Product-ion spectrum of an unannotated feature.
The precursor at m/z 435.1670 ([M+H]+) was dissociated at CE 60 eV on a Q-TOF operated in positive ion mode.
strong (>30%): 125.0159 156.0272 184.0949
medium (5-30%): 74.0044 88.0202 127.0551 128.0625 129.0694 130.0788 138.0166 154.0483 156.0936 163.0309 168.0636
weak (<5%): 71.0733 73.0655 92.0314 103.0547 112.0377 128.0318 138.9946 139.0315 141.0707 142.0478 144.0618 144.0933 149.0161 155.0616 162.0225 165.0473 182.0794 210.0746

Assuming [M+H]+, subtracting the adduct gives 435.1670 - 1.0073 = 434.1597 Da for the neutral.
formula_candidates=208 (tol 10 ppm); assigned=C20H26ClF3N2O3; error=+3.0 ppm; rdbe=7
Fragment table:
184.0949 C7H13F3NO+, loss of C13H14ClNO2
156.0272 C4H5F3NO2+, loss of C16H22ClNO
154.0483 C5H7F3NO+, loss of C15H20ClNO2
138.0166 C4H3F3NO+, loss of C16H24ClNO2
128.0625 C10H8+, loss of C10H19ClF3N2O3
For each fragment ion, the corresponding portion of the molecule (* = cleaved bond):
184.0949 *N1CC(C(F)(F)F)OC(C)(C)C1
The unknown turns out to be N-{[4-(3-chlorophenyl)oxan-4-yl]methyl}-2,2-dimethyl-6-(trifluoromethyl)morpholine-4-carboxamide; its formula is C20H26ClF3N2O3 and its SMILES is CC1(C)CN(C(=O)NCC2(c3cccc(Cl)c3)CCOCC2)CC(C(F)(F)F)O1.
